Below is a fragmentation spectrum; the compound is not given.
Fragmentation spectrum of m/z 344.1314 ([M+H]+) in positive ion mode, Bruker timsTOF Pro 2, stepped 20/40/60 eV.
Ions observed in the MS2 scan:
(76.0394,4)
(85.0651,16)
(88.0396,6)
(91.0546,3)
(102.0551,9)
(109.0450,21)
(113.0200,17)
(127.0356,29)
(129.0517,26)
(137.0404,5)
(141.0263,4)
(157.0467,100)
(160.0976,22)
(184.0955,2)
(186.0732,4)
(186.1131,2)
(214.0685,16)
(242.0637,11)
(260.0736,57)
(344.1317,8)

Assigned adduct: [M+H]+. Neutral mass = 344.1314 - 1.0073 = 343.1241 Da.
Filtering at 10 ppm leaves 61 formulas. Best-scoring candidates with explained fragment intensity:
C16H19F2NO5 +2.9 ppm, 98%
C14H21F4NO2S +3.5 ppm, 83%
C10H20F2N5O4P +5.9 ppm, 94%
Formula C16H19F2NO5 matches the most product ion signal (+2.9 ppm, 7 rings plus double bonds).
Annotated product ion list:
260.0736 C11H12F2NO4+, loss of C5H8O
160.0976 C7H14NO3+, loss of C9H6F2O2
157.0467 C8H7F2O+, loss of C8H13NO4
129.0517 C7H7F2+, loss of C9H13NO5
127.0356 C7H5F2+, loss of C9H15NO5
Product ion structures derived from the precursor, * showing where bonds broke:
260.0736 *N(CC(=O)O)C(=O)C(C)Oc1ccc(F)c(F)c1
160.0976 *N(CC(=O)O)C1CCOCC1
157.0467 *C(C)Oc1ccc(F)c(F)c1
Identified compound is 2-[2-(3,4-difluorophenoxy)-N-(oxan-4-yl)propanamido]acetic acid; C16H19F2NO5; CC(Oc1ccc(F)c(F)c1)C(=O)N(CC(=O)O)C1CCOCC1
